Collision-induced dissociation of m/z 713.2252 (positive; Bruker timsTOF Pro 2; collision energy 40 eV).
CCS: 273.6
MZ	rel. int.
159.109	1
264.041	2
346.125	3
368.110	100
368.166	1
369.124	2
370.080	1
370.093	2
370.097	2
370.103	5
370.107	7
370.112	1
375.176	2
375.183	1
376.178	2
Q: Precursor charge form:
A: [2M+Na]+
Q: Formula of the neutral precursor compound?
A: C14H23N3O3S2
Q: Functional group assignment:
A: amide, sulfonamide, thioether
Q: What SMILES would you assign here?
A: CCC1(CC)CN(S(=O)(=O)c2cc(C(N)=O)n(C)c2)CCS1
Q: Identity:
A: 4-[(2,2-diethylthiomorpholin-4-yl)sulfonyl]-1-methyl-1H-pyrrole-2-carboxamide
